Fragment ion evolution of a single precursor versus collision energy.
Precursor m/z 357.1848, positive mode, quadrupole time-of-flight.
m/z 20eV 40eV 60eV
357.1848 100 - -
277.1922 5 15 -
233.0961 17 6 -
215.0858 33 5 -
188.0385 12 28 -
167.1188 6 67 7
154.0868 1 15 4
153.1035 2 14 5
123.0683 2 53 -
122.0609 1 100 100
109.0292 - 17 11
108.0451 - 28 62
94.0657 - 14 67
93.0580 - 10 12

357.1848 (C17H29N2O4S+) is most intense at low collision energy but is overtaken by 122.0609 (C7H8NO+) at high collision energy.
{"adduct": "[M+H]+", "fragments": "277.1922 C16H25N2O2+; 188.0385 C7H10NO3S+; 167.1188 C9H15N2O+; 153.1035 C8H13N2O+; 123.0683 C7H9NO+; 122.0609 C7H8NO+; 108.0451 C6H6NO+; 94.0657 C6H8N+", "formula": "C17H28N2O4S", "smiles": "CN(C)C(=O)C1CCS(=O)(=O)C12CN(C(=O)CC1CC(C)(C)C1)C2", "name": "2-[2-(3,3-dimethylcyclobutyl)acetyl]-N,N-dimethyl-5,5-dioxo-5lambda6-thia-2-azaspiro[3.4]octane-8-carboxamide"}
